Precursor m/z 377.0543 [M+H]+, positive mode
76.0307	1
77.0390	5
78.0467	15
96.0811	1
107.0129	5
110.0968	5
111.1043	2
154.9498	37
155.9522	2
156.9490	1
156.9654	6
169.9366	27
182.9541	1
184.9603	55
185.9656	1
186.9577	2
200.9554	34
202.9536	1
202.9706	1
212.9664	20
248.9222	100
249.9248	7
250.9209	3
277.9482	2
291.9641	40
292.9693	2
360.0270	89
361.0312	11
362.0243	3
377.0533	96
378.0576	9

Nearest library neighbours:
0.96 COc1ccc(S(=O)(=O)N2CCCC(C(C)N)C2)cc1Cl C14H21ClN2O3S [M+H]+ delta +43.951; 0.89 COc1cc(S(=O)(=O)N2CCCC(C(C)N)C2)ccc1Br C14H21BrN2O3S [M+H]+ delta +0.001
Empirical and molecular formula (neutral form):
C14H21BrN2O3S
Losses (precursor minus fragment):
H3N (ammonia) to 360.0270
Which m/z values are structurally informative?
77.0390 = phenyl
Structure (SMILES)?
COc1ccc(S(=O)(=O)N2CCCC(C(C)N)C2)cc1Br
Instrument:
Bruker timsTOF Pro 2
Collision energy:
20/40/60 eV combined
CCS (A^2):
181.1
